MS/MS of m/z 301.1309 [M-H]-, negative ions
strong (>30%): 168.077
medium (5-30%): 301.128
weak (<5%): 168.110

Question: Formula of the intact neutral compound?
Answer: C15H18N4O3
Question: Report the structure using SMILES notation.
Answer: CCN(N=Cc1ccc(OC)cc1)c1cc(=O)n(C)c(=O)[nH]1
Question: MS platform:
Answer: Orbitrap ID-X
Question: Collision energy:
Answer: NCE 20%
